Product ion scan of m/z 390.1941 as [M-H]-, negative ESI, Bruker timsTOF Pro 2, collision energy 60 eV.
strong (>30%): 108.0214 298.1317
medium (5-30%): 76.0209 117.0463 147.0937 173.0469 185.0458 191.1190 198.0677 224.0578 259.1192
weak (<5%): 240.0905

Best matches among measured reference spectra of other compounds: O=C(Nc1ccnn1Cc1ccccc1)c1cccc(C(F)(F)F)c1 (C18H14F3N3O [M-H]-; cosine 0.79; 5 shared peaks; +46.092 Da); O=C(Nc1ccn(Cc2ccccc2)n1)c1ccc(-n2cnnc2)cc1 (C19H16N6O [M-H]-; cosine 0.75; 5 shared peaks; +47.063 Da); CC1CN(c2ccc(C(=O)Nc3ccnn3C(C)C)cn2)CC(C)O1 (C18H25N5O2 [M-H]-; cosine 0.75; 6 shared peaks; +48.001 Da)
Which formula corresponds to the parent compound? C22H25N5O2
So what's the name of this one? N-(1-benzyl-1H-pyrazol-5-yl)-6-(2,6-dimethylmorpholin-4-yl)pyridine-3-carboxamide
Deduced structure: CC1CN(c2ccc(C(=O)Nc3ccnn3Cc3ccccc3)cn2)CC(C)O1
